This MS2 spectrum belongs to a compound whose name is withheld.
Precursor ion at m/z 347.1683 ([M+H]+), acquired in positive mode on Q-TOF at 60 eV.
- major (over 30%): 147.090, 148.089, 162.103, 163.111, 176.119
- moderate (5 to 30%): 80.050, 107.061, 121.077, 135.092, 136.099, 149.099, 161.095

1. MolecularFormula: C18H20F2N4O
2. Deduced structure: CCc1ncc2c(n1)CN(CC(=O)NCc1cc(F)cc(F)c1)CC2
